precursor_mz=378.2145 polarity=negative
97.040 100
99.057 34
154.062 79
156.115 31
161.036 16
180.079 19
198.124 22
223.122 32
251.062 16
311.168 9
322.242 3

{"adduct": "[M-H]-", "formula": "C18H29N5O4", "fragments": "223.122 C10H15N4O2-, 156.115 C7H14N3O-, 154.062 C6H8N3O2-, 99.057 C4H7N2O-, 97.040 C4H5N2O-", "rdbe": "7", "smiles": "Cc1cc(NC(=O)CN2CCN(C(=O)CNC(=O)CCC(C)C)CC2)no1", "instrument": "Bruker timsTOF Pro 2", "collision_energy": "40 eV", "ccs": "202.3"}
